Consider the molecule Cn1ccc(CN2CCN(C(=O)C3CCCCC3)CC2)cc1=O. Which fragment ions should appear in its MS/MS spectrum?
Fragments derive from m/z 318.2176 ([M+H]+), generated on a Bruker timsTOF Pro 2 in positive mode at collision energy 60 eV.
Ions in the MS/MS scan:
mz,intensity
137.072,6
136.076,17
132.080,5
123.066,14
122.084,7
122.063,13
110.060,92
106.066,7
94.065,100
91.055,5
85.076,28
83.087,32
83.059,5
83.050,8
81.056,5
79.041,9
79.036,8
65.038,7
Ion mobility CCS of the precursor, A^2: 189.7
